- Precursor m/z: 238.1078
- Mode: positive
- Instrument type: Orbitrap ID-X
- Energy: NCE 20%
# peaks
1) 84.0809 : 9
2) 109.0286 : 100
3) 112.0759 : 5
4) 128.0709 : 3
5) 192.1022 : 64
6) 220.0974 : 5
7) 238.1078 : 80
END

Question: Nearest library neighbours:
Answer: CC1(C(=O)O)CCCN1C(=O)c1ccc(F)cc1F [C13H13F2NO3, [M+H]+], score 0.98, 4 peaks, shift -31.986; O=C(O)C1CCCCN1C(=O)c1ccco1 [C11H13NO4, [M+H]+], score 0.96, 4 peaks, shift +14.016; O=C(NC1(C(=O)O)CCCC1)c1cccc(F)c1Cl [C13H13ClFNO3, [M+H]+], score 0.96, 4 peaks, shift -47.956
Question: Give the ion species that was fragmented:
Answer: [M+H]+
Question: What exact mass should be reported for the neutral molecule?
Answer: 237.1001
Question: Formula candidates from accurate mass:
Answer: C12H15NO4 (+1.8 ppm), C10H17F2NOS (+2.7 ppm), C13H11N5 (-3.9 ppm); 4 CHNOPSFCl formulas within 5 ppm
Question: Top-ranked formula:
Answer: C12H15NO4
Question: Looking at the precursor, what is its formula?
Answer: C12H16NO4+
Question: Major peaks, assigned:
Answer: 220.0974 C12H14NO3+, 192.1022 C11H14NO2+, 112.0759 C6H10NO+, 109.0286 C6H5O2+, 84.0809 C5H10N+
Question: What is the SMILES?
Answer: Cc1ccc(C(=O)N2CCC(C)(C(=O)O)C2)o1
